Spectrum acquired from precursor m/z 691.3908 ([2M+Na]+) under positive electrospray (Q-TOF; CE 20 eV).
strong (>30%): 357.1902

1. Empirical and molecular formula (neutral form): C17H26N4O3
